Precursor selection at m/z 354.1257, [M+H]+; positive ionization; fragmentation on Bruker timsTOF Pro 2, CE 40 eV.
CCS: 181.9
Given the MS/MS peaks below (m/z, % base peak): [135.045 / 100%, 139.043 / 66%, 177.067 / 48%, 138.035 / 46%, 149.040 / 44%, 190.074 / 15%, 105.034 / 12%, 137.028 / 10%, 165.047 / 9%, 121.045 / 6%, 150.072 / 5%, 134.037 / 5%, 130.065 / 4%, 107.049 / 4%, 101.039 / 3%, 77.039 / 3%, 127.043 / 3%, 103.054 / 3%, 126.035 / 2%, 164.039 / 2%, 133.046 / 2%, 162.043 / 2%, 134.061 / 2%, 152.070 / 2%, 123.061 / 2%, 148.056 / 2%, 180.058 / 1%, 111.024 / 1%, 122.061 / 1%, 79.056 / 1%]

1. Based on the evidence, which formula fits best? C19H16FN3O3
2. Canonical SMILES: C#CCOc1ccc(F)cc1NCc1nnc(-c2ccccc2OC)o1
